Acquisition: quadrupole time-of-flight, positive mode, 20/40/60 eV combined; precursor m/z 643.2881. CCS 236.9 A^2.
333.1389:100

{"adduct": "[2M+Na]+", "neutral_mass": "310.1493", "formula": "C16H20F2N2O2", "precursor_ion": "C32H40F4N4NaO4+", "rdbe": "7"}
